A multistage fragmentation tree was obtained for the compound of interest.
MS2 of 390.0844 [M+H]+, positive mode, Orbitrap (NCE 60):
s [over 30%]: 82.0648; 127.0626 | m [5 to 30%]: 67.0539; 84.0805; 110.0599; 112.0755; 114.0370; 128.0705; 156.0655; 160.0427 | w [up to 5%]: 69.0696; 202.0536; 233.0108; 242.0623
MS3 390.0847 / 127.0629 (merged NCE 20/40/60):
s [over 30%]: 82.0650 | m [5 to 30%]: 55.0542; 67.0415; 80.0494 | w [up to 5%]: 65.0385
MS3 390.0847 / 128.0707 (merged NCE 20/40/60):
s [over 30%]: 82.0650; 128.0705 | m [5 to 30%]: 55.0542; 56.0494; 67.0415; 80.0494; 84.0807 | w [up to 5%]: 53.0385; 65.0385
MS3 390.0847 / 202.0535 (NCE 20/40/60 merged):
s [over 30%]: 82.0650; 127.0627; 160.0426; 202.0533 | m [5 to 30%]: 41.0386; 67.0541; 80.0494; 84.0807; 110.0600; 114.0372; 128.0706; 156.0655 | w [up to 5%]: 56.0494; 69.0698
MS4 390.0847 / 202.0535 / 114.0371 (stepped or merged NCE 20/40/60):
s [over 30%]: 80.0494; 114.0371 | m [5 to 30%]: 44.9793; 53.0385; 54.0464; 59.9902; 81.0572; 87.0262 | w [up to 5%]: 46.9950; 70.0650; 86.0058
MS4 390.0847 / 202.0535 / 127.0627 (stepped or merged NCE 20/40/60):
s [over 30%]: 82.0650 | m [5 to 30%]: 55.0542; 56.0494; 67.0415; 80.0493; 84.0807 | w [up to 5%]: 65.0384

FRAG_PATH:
C14H15F3N5O3S+, minus C8H5F3N4OS gives C6H10NO2+
Formula: C14H14F3N5O3S
Smiles: O=C(O)C1CCN(C(=O)CSc2ccc3nnc(C(F)(F)F)n3n2)CC1
